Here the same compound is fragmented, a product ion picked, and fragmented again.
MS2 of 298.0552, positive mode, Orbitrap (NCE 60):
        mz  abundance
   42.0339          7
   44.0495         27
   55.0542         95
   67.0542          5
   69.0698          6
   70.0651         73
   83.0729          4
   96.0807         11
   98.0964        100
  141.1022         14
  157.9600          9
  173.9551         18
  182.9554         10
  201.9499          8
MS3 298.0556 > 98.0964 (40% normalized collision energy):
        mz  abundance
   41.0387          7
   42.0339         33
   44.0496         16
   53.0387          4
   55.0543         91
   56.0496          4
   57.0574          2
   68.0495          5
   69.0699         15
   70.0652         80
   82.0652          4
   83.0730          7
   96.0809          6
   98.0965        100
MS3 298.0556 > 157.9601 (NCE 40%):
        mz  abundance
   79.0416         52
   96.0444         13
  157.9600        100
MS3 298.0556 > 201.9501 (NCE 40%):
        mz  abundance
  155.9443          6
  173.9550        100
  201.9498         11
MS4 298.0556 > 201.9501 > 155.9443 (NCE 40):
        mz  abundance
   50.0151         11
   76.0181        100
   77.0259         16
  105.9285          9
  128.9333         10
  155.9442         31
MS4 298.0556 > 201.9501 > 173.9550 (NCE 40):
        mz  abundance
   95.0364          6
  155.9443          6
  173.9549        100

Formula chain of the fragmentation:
C12H17BrN3O+ -(C6H5BrN2O)-> C6H12N+
C12H17BrN3O+ -(C7H12N2O)-> C5H5BrN+
adduct	[M+H]+
formula	C12H16BrN3O
smiles	CN1CCC(NC(=O)c2ncccc2Br)CC1
name	3-Bromo-N-(1-methylpiperidin-4-yl)picolinamide
